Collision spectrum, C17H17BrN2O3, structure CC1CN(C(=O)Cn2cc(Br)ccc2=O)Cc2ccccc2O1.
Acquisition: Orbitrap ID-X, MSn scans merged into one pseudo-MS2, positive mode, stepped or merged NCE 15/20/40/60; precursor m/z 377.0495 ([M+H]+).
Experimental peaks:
ProductMz: 41.0386; 43.0417; 52.0307; 58.0651; 78.0337; 79.0415; 96.0443; 107.0490; 147.0803; 155.9441; 157.9598; 164.1070; 173.9549; 185.9548; 203.9654; 213.9499
int: 0.05; 0.03; 0.05; 0.42; 0.15; 0.63; 0.22; 0.04; 0.04; 0.10; 0.85; 0.42; 0.19; 0.85; 0.12; 1.00
assignment: C3H5+; C2H5N+; C4H4+; C3H8N+; C5H4N+; C5H5N+; C5H6NO+; C7H7O+; C10H11O+; C5H3BrN+; C5H5BrN+; C10H14NO+; C5H5BrNO+; C6H5BrNO+; -; C7H5BrNO2+
